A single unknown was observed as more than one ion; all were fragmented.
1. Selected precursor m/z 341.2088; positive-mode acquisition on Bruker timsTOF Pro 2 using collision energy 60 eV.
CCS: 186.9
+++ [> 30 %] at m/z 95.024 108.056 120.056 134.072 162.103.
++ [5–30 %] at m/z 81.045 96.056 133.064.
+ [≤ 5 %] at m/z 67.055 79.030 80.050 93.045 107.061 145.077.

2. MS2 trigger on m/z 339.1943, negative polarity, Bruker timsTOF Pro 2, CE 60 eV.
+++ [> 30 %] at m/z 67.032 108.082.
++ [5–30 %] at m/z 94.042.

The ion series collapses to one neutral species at 340.2015 from 341.2088 as [M+H]+; 340.2016 from 339.1943 as [M-H]-.
Formula: C18H24N6O
Fragments: from the [M+H]+ precursor, 162.103 C9H12N3+; 134.072 C7H8N3+; 120.056 C6H6N3+; 108.056 C5H6N3+; 95.024 C4H3N2O+
Smiles: O=C(NCC1CCCN1c1cccnn1)c1ccnn1C1CCCC1
